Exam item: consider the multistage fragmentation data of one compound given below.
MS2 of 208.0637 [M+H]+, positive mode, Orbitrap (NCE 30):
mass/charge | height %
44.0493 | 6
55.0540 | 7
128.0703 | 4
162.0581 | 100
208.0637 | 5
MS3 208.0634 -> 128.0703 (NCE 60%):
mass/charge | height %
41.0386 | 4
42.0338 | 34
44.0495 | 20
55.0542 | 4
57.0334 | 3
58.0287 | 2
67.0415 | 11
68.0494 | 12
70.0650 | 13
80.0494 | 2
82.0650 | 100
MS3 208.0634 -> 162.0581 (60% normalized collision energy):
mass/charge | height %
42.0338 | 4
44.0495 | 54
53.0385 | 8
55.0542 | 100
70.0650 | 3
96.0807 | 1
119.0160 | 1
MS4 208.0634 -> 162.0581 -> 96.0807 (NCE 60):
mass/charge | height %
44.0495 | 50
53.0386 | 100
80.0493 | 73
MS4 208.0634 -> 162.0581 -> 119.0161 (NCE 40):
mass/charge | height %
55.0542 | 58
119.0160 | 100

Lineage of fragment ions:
C7H14NO4S+ -(CH4O2S)-> C6H10NO2+
C7H14NO4S+ -(CH2O2)-> C6H12NO2S+ -(H2O2S)-> C6H10N+
C7H14NO4S+ -(CH2O2)-> C6H12NO2S+ -(C2H5N)-> C4H7O2S+
{"formula": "C7H13NO4S", "smiles": "CN(CC(=O)O)C1CCS(=O)(=O)C1"}
